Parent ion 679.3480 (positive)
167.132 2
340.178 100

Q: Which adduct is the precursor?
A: [2M+H]+
Q: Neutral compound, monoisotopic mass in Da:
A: 339.1695
Q: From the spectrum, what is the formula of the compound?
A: C18H21N5O2
Q: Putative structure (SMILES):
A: CC(C)c1nnc2n1CCN(C(=O)CN1Cc3ccccc3C1=O)C2
Q: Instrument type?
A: Bruker timsTOF Pro 2
Q: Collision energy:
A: 40 eV
Q: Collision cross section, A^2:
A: 242.7
